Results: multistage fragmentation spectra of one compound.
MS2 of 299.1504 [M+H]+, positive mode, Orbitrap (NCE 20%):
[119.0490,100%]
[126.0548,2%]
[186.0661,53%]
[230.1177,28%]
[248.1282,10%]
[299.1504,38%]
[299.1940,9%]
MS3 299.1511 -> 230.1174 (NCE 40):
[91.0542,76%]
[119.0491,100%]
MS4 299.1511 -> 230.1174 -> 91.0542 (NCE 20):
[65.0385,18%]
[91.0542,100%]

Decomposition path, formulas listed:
C16H19N4O2+ -(C2H3N3)-> C14H16NO2+ -(C7H9NO2)-> C7H7+
1. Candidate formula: C16H18N4O2
2. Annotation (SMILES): O=C(c1cccc(Cn2ccnn2)c1)N1CC2COCC2C1
